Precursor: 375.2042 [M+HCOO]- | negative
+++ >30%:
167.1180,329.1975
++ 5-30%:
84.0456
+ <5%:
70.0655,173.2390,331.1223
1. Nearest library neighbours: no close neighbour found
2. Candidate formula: C18H26N4O2
3. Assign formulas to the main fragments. 329.1975 C18H25N4O2-; 167.1180 C9H15N2O-; 84.0456 C4H6NO-
4. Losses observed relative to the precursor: CH2O2 (formic acid from the adduct) to 329.1975
5. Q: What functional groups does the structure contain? amide, urea, pyridine
6. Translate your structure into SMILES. Cc1ccc(CCNC(=O)N2CCCN(C(=O)C3CC3)CC2)cn1
7. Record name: 4-cyclopropanecarbonyl-N-[2-(6-methylpyridin-3-yl)ethyl]-1,4-diazepane-1-carboxamide
8. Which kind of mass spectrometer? Bruker timsTOF Pro 2
9. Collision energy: stepped 20/40/60 eV
10. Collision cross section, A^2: 192.1
